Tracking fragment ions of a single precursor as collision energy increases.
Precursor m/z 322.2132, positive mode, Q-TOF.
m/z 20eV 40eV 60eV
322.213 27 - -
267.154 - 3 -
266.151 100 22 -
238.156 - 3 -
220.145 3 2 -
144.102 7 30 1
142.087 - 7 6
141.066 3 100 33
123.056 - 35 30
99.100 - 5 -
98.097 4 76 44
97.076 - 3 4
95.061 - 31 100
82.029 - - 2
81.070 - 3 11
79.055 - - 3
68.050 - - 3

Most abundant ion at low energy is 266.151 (C13H20N3O3+); at high energy it is 95.061 (C5H7N2+).
adduct: [M+H]+
formula: C17H27N3O3
name: rac-tert-butyl (2R,6R)-6-methyl-1-[2-(1-methyl-1H-pyrazol-5-yl)acetyl]piperidine-2-carboxylate
smiles: n1ccc(CC(=O)N2C(C)CCCC2C(=O)OC(C)(C)C)n1C
